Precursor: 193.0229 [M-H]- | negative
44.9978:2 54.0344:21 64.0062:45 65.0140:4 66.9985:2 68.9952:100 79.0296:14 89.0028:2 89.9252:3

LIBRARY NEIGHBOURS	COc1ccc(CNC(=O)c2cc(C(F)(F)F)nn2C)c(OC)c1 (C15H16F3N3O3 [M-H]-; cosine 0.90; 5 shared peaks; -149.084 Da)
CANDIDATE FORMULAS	C6H5F3N2O2 (-0.7 ppm), C11H8ClF (+1.7 ppm), C7H9F2O2P (-3.3 ppm), C8H9ClF2O (-4.2 ppm)
FORMULA	C6H5F3N2O2
RDBE	4
SMILES	Cn1nc(C(F)(F)F)cc1C(=O)O
INSTRUMENT	Orbitrap ID-X
COLLISION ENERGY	60% (normalized)
